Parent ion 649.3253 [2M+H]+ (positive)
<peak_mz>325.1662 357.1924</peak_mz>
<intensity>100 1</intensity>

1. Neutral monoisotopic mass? 324.1586
2. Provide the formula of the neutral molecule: C18H20N4O2
3. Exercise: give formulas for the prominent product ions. 325.1662 C18H21N4O2+
4. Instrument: Bruker timsTOF Pro 2
5. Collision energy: 20 eV
6. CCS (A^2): 243.7
